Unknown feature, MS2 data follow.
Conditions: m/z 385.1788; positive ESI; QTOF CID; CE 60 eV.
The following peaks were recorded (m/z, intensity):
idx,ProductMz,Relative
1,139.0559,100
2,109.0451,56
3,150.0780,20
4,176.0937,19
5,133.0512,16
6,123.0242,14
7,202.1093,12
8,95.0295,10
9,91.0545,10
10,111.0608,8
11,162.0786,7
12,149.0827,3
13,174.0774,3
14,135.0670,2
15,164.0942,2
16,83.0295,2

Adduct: [M+H]+
Formula: C19H21FN6O2
Smiles: COC(=O)C(c1ccc(F)cc1)N1CCN(c2ncnc3c2cnn3C)CC1
Name: methyl 2-(4-fluorophenyl)-2-(4-{1-methyl-1H-pyrazolo[3,4-d]pyrimidin-4-yl}piperazin-1-yl)acetate
